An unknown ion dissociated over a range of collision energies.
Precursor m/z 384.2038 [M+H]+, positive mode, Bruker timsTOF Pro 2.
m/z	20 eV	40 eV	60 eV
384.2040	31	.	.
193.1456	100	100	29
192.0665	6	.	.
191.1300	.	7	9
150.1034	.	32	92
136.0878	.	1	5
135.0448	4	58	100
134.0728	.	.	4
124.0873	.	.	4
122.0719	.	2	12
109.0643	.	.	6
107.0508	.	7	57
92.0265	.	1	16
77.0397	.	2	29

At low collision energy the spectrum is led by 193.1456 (C10H17N4+); at high energy, 135.0448 (C8H7O2+) takes over.
Formula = C20H25N5O3
Smiles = COc1cccc(C(=O)NCC(=O)N2CCN(c3cc(C4CC4)n[nH]3)CC2)c1
